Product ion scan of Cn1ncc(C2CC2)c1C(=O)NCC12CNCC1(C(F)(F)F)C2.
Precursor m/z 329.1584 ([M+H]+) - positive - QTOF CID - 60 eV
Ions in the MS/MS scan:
94.066 999
80.050 727
105.045 727
121.076 450
93.058 275
164.069 238
115.036 204
77.039 194
93.045 176
162.053 170
95.029 147
161.045 142
97.045 133
92.050 109
123.056 107
116.032 81
104.050 73
119.060 73
144.062 71
124.057 59
